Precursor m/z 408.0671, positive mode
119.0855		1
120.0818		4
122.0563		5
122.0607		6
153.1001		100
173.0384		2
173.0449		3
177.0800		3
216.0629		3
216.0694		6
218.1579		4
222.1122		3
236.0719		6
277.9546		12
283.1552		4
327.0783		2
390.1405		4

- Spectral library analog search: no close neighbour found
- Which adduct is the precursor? [M+Na]+
- Which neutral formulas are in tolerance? C15H17ClFN5O2S (+0.9 ppm), C23H12FNO4 (+7.4 ppm), C16H16FNO9 (-7.9 ppm), C13H16F4N3O4P (-9.3 ppm); 159 CHNOPSFCl formulas within 10 ppm
- Candidate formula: C15H17ClFN5O2S
- formula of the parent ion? C15H17ClFN5NaO2S+
- Label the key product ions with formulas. 153.1001 C6H14N2NaO+, 122.0563 C5H9NNaO+
- What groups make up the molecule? alcohol; tertiary amine; urea; benzene ring; piperazine; aryl fluoride; aryl chloride
- Structure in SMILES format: O=C(Nc1nnc(-c2c(F)cccc2Cl)s1)N1CCN(CCO)CC1
- Which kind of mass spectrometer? Bruker timsTOF Pro 2
- Collision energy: 20/40/60 eV combined
- CCS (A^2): 190.3
